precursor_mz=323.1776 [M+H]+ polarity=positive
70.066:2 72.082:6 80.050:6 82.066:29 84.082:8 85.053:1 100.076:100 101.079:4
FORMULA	C17H23FN2O3
FRAGMENTS	100.076 C5H10NO+, 84.082 C5H10N+, 82.066 C5H8N+, 72.082 C4H10N+
GROUPS	amide; secondary amine; benzene ring; piperidine; morpholine; aryl fluoride
SMILES	C1(C(=O)N2CCC(Oc3ccc(F)cc3)CC2)NCCOC1C
INSTRUMENT	Bruker timsTOF Pro 2
COLLISION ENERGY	60 eV
CCS	173.3
